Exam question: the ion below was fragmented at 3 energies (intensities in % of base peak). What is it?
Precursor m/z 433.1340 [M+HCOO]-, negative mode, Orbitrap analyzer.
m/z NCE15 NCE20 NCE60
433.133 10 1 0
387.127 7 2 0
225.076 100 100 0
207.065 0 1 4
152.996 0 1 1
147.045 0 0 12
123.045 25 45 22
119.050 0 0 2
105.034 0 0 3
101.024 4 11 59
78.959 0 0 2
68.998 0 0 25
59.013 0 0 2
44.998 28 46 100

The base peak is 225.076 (C11H13O5-) when the collision energy is low and 44.998 (CHO2-) when it is high.
1. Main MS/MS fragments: 225.076 C11H13O5-, 147.045 C9H7O2-, 123.045 C7H7O2-, 101.024 C4H5O3-, 68.998 C3HO2-, 44.998 CHO2-
2. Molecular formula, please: C17H24O10
3. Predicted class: Prenol lipids / Terpene glycosides
4. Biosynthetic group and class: Terpenoids > Monoterpenoids > Iridoids monoterpenoids
5. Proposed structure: C1(O)C(CO)OC(OC2OC=C(C(=O)OC)C3CC=C(CO)C23)C(O)C1O
6. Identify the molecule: Geniposide
7. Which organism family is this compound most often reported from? Rubiaceae
